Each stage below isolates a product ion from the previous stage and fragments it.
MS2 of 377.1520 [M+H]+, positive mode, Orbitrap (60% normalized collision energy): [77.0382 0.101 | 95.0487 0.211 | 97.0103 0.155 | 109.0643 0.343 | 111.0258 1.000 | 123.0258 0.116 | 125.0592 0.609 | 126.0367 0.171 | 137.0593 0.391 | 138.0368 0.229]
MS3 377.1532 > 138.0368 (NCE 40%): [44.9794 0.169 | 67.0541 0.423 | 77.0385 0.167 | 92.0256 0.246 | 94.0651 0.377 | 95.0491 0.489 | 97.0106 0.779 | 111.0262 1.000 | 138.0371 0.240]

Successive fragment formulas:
C19H25N2O4S+ -(C12H17NO4)-> C7H8NS+
{"formula": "C19H24N2O4S", "smiles": "C(NC(=O)COc1cccc(OC)c1)C(c1cccs1)N1CCOCC1"}
